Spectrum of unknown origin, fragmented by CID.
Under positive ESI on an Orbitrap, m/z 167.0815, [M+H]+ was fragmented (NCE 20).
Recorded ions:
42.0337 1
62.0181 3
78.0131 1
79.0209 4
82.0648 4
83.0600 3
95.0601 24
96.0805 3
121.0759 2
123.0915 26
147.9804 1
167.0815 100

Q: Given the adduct [M+H]+, what is the neutral mass? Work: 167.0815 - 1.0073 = 166.0742 Da.
No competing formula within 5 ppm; C8H10N2O2 fits at 0.0 ppm with RDBE 5.
Interpretation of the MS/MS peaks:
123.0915 C7H11N2+, loss of carbon dioxide (CO2)
95.0601 C5H7N2+, loss of C3H4O2
Substructure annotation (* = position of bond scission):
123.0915 *c1c(C2CC2)cnn1C
Confirmed: C(=O)(O)c1c(C2CC2)cnn1C (C8H10N2O2).
